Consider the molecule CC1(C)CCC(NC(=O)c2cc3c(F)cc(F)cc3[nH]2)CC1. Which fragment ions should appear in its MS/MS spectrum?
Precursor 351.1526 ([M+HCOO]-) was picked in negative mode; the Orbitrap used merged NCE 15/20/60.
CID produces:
305.1458 100
152.0312 94
132.0250 3
